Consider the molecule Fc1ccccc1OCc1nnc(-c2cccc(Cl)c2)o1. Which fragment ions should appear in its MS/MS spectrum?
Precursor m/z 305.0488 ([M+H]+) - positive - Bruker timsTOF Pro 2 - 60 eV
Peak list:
strong (>30%): 111.0000 [C6H4Cl+] 125.0030 138.9962 152.0141
medium (5-30%): 75.0237 90.0345 101.0392 102.0468 117.0453 [C7H5N2+] 137.0136 [C9HN2+]
weak (<5%): 74.0158 77.0392
